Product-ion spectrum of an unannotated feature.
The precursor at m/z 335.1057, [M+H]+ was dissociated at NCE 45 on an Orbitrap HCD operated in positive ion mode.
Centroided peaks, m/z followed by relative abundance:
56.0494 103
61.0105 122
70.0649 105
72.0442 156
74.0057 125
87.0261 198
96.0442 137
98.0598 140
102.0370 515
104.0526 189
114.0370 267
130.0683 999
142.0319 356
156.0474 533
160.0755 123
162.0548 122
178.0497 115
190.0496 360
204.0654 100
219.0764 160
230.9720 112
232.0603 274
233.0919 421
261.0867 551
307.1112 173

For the [M+H]+ case the neutral comes to 335.1057 - 1.0073 = 334.0984 Da.
Even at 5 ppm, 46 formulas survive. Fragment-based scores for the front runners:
C14H20F2N2OS2 -0.3 ppm, 96%
C16H18N2O4S -0.9 ppm, 98%
C10H19N6O3PS +2.2 ppm, 83%
C9H15FN8O3S +3.7 ppm, 87%
A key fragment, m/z 162.0548, matches C9H8NO2+ derived from C16H18N2O4S and has no counterpart in C14H20F2N2OS2.
Most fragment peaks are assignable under C16H18N2O4S, so it is kept (-0.9 ppm, RDBE 9).
The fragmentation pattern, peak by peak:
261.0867 C13H13N2O4+, loss of C3H6S
233.0919 C12H13N2O3+, loss of C4H6OS
190.0496 C10H8NO3+, loss of C6H11NOS
156.0474 C7H10NOS+, loss of C9H9NO3
142.0319 C6H8NOS+, loss of C10H11NO3
130.0683 C6H12NS+, loss of C10H7NO4
102.0370 C4H8NS+, loss of C12H11NO4
Spectrum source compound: COC(=O)c1ccc(N2C(=O)CC(N3CCSCC3)C2=O)cc1, C16H18N2O4S.
